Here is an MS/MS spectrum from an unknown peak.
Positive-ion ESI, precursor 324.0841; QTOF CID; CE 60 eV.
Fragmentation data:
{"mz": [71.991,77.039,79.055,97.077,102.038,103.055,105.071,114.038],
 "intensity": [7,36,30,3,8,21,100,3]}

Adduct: [M+H]+
Neutral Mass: 323.0762
Precursor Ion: C14H18N3O2S2+
Fragments: 105.071 C8H9+, 103.055 C8H7+, 79.055 C6H7+, 77.039 C6H5+
Diagnostic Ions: 77.039 = phenyl
Formula: C14H17N3O2S2
Rdbe: 8
Groups: aniline nitrogen; benzene ring; pyrrolidine
Smiles: Cc1cccc(CS(=O)(=O)c2nnc(N3CCCC3)s2)c1
